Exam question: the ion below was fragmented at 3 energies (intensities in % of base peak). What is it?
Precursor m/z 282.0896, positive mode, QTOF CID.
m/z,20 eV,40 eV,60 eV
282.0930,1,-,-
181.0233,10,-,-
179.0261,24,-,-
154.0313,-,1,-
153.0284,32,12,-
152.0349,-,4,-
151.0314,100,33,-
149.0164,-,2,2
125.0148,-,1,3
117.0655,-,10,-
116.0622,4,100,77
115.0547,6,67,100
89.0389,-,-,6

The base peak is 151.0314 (C9H8Cl+) when the collision energy is low and 115.0547 (C9H7+) when it is high.
{"adduct": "[M+H]+", "fragments": "179.0261 C10H8ClO+, 151.0314 C9H8Cl+, 116.0622 C9H8+, 115.0547 C9H7+", "formula": "C14H16ClNO3", "smiles": "CCN(CC(=O)O)C(=O)C1(c2cccc(Cl)c2)CC1"}
